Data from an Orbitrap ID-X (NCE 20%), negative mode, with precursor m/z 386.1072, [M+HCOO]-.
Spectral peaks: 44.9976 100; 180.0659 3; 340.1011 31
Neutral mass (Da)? 341.1086
Formula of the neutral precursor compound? C19H19NO3S
Identify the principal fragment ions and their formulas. 340.1011 C19H18NO3S-
Give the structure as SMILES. Cc1cc(C(=O)NCC(O)c2ccc(-c3ccsc3)cc2)c(C)o1
